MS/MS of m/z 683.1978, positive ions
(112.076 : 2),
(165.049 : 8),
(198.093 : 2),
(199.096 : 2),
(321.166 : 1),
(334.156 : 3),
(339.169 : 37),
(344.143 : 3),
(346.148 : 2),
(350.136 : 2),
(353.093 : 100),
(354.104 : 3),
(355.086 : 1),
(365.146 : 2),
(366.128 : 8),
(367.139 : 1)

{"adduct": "[2M+Na]+", "formula": "C17H18N2O3S", "smiles": "c1(C(=O)N2CSCC2C(=O)Nc2ccc(C)cc2C)ccco1", "instrument": "Bruker timsTOF Pro 2", "collision_energy": "60 eV", "ccs": "249.1"}
